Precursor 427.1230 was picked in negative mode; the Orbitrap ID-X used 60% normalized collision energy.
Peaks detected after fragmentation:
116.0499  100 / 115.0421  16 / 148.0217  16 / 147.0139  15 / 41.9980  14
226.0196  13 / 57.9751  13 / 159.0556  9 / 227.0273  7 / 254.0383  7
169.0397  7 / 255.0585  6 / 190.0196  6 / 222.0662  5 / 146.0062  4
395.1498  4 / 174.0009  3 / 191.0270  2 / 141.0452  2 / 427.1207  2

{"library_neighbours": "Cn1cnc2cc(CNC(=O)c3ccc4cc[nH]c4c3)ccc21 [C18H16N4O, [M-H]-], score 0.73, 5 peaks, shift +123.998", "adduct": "[M-H]-", "neutral_mass": "428.1307", "candidate_formulas": "C24H20N4O2S (-1.0 ppm), C25H21N2O3P (+3.0 ppm), C12H24ClF3N4O7 (+4.0 ppm); 121 CHNOPSFCl formulas within 5 ppm", "formula": "C24H20N4O2S", "smiles": "CCN1C(=O)c2cccnc2Sc2cc(CNC(=O)c3cccc4[nH]ccc34)ccc21", "name": "N-[(6-ETHYL-5-OXO-5,6-DIHYDROPYRIDO[2,3-B][1,5]BENZOTHIAZEPIN-9-YL)METHYL]-1H-INDOLE-4-CARBOXAMIDE"}
